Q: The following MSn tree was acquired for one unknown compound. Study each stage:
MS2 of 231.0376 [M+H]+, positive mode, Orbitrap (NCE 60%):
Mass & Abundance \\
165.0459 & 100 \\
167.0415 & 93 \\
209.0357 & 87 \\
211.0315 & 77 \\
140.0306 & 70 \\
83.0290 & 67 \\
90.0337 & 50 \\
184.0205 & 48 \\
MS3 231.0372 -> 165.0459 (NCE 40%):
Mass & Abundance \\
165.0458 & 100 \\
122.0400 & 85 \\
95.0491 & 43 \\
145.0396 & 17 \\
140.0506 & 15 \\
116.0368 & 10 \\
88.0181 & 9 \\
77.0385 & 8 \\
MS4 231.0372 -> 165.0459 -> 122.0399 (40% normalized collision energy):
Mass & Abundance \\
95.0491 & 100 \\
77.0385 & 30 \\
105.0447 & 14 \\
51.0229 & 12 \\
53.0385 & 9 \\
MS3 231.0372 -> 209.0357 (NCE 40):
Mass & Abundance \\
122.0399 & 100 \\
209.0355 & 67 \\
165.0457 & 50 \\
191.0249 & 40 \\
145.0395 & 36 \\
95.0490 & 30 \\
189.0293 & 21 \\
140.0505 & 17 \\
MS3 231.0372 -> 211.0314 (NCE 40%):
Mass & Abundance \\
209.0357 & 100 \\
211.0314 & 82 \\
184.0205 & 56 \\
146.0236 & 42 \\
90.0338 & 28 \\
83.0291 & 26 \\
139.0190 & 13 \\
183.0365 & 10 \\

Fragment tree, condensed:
C9H6F3N2O2+ -(CF2O)-> C8H6FN2O+ -(CHNO)-> C7H5FN+
C9H6F3N2O2+ -(FH)-> C9H5F2N2O2+
- Identify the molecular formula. C9H5F3N2O2
- Enter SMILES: C(=O)(O)c1ccc2nc(C(F)(F)F)[nH]c2c1
